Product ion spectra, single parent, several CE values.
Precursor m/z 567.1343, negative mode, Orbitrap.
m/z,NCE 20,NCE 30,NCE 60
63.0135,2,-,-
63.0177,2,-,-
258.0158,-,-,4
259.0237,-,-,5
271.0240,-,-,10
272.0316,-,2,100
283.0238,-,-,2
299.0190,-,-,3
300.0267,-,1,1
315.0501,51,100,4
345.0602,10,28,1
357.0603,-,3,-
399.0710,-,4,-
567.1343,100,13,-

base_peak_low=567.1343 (C25H27O15-); base_peak_high=272.0316 (C14H8O6-)
Which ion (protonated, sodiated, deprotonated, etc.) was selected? [M-H]-
Proposed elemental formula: C25H28O15
Any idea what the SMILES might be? COc1cc2c(=O)c3c(O)c(C4OC(COC5OCC(O)(CO)C5O)C(O)C(O)C4O)c(O)cc3oc2cc1O
Compound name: Polygalaxanthone III
Which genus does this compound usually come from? Polygala
